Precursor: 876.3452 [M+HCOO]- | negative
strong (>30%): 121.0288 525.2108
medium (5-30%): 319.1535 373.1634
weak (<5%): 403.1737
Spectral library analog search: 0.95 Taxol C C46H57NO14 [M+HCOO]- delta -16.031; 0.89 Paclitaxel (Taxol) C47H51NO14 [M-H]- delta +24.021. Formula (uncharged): C45H53NO14. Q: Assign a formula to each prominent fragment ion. 525.2108 C29H33O9-; 319.1535 C18H23O5-. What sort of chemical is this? Prenol lipids / Diterpenoids. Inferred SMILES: CC=C(C)C(=O)NC(c1ccccc1)C(O)C(=O)OC1CC2(O)C(OC(=O)c3ccccc3)C3C4(OC(C)=O)COC4CC(O)C3(C)C(=O)C(OC(C)=O)C(=C1C)C2(C)C. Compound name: Cephalomannine. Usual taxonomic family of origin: Taxaceae. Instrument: Orbitrap ID-X. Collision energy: NCE 20.
